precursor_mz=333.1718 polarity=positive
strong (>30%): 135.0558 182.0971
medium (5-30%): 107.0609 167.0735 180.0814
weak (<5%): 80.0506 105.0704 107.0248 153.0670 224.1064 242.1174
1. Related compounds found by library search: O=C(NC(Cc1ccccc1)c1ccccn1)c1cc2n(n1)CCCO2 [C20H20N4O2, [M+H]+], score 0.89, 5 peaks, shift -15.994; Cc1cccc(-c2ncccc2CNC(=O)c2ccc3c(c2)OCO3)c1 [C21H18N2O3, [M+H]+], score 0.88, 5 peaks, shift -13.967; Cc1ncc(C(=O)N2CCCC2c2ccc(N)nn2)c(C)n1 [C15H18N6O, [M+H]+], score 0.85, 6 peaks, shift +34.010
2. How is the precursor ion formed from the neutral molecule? [M+H]+
3. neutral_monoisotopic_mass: 332.1637
4. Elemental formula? C20H20N4O
5. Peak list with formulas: 182.0971 C13H12N+; 180.0814 C13H10N+; 135.0558 C7H7N2O+; 107.0609 C6H7N2+; 105.0704 C8H9+
6. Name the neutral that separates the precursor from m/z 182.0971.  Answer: C7H9N3O
7. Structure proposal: N(C(=O)c1cn2c(n1)CCC2)C(Cc1ccccc1)c1ccccn1
8. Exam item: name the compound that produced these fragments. N-[2-phenyl-1-(pyridin-2-yl)ethyl]-5H,6H,7H-pyrrolo[1,2-a]imidazole-2-carboxamide
9. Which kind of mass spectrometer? Bruker timsTOF Pro 2
10. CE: 40 eV
11. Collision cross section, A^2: 180.6
